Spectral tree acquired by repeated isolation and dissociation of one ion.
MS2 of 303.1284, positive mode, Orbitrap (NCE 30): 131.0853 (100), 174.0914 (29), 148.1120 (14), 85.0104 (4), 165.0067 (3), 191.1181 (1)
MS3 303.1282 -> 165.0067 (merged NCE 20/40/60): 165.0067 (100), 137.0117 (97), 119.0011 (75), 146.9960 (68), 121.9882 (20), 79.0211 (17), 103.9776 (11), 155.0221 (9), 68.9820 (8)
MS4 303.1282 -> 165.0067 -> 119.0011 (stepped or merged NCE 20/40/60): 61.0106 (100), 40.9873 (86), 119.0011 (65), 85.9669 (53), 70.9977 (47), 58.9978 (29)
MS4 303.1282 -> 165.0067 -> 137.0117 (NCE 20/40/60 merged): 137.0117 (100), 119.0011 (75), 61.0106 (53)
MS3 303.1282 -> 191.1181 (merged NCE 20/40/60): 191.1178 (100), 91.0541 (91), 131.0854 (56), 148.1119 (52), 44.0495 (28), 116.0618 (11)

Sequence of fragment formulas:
C15H19N4OS+ -(C4H4N2S)-> C11H15N2O+
Adduct	[M+H]+
Formula	C15H18N4OS
Smiles	O=C(NC(C)c1csnn1)N1Cc2ccccc2CC1C
